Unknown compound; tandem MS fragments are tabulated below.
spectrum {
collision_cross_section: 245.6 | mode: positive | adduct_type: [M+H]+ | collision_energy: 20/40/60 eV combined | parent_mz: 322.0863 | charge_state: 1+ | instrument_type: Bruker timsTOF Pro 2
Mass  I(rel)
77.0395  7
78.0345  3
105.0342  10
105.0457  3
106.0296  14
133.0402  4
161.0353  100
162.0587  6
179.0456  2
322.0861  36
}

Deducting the [M+H]+ adduct from the precursor gives 322.0863 - 1.0073 = 321.0790 Da.
Accurate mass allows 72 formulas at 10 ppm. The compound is C14H15N3O4S (+2.2 ppm, 9 rings plus double bonds).
Peak-by-peak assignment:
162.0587 C6H12NO2S+, loss of C8H4N2O2
161.0353 C8H5N2O2+, loss of C6H11NO2S
133.0402 C7H5N2O+, loss of C7H11NO3S
105.0342 C7H5O+, loss of C7H11N3O3S
77.0395 C6H5+, loss of C8H11N3O4S
Assigned: (3aS,6aS)-5-[5-(furan-2-yl)-1H-pyrazole-3-carbonyl]-hexahydro-2H-1lambda6-thieno[2,3-c]pyrrole-1,1-dione / C14H15N3O4S / O=C(c1cc(-c2ccco2)[nH]n1)N1CC2CCS(=O)(=O)C2C1
